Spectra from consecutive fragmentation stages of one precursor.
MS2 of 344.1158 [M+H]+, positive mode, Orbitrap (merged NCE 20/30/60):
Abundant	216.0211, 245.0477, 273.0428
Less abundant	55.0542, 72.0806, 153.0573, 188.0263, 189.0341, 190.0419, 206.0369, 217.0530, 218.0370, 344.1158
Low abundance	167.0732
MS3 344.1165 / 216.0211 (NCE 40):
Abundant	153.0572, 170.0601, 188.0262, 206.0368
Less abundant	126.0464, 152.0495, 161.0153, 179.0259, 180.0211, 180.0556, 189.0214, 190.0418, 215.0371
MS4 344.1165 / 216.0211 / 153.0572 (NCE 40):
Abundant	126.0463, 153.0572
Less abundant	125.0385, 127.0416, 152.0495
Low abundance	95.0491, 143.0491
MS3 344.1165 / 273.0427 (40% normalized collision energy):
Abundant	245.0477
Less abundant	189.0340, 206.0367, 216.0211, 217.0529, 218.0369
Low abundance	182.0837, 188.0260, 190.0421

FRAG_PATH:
C18H19ClN3O2+, minus C6H12N2O gives C12H7ClNO+, minus CClO gives C11H7N+
C18H19ClN3O2+, minus C4H9N gives C14H10ClN2O2+
formula: C18H18ClN3O2
smiles: C1CC1CNC(=O)CNC(=O)c1cncc(-c2ccc(Cl)cc2)c1
